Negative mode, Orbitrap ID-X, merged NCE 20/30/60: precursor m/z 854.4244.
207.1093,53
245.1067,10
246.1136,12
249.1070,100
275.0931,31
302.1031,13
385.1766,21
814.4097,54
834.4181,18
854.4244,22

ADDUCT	[M-H]-
FORMULA	C46H52BF2N11O3
RDBE	26
SMILES	Cc1cc(C)n2c1C=C1C=CC(CCC(=O)NCCN3CCN(CC=CC(=O)N4CCCC(n5nc(-c6ccc(Oc7ccccc7)cc6)c6c(N)ncnc65)C4)CC3)=[N+]1[B-]2(F)F
